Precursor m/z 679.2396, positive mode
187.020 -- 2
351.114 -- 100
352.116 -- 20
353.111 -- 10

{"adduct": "[2M+Na]+", "formula": "C18H20N2O2S", "instrument": "Bruker timsTOF Pro 2", "collision_energy": "60 eV", "ccs": "256.5"}
